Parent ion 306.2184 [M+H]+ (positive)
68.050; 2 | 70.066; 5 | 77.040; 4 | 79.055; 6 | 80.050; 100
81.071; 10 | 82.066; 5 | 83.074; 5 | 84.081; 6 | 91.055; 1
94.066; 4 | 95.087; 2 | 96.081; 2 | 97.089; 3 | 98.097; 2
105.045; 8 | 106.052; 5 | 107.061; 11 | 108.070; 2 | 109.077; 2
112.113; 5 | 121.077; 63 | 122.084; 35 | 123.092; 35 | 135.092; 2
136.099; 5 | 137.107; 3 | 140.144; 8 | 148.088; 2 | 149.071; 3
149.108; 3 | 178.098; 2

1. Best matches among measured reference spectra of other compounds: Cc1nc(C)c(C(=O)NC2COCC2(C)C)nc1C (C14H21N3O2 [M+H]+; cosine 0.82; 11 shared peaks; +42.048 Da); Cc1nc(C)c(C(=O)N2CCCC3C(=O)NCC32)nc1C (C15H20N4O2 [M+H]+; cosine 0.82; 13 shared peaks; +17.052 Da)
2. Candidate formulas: C17H27N3O2 (+2.6 ppm), C15H32NO3P (-2.8 ppm), C16H32ClNO2 (-3.4 ppm), C14H31N3O2S (-8.4 ppm); 9 CHNOPSFCl formulas within 10 ppm
3. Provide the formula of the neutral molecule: C17H27N3O2
4. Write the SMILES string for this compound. c1(C)nc(C)c(C)nc1C(=O)N1CCCC1(CO)CC(C)C
5. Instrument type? Bruker timsTOF Pro 2
6. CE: 60 eV
7. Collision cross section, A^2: 177.2
